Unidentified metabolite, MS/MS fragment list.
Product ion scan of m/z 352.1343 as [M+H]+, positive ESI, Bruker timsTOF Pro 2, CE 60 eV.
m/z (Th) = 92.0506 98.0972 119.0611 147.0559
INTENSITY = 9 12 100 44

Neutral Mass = 351.1253
Precursor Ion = C16H22N3O4S+
Fragments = 147.0559 C8H7N2O+, 119.0611 C7H7N2+, 98.0972 C6H12N+, 92.0506 C6H6N+
Formula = C16H21N3O4S
Rdbe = 8
Groups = amide; benzene ring; piperidine; imidazole
Smiles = CS(=O)(=O)CC1CCN(C(=O)Cn2c(=O)[nH]c3ccccc32)CC1
